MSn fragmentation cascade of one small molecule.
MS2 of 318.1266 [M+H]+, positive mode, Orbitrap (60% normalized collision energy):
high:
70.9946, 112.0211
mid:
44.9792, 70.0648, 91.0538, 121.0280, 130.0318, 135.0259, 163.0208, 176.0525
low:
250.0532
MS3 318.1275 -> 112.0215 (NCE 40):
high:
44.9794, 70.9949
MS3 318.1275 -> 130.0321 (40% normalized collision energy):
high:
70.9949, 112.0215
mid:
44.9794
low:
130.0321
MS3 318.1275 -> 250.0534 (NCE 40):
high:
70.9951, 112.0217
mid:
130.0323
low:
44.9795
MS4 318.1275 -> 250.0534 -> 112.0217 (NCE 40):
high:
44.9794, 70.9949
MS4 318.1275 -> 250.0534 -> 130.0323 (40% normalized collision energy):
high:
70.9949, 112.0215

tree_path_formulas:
C16H20N3O2S+ -(C11H14N2O2)-> C5H6NS+
C16H20N3O2S+ -(C11H12N2O)-> C5H8NOS+
{"formula": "C16H19N3O2S", "smiles": "Cc1nc(COc2cccc(C(=O)NC3CCNC3)c2)cs1"}
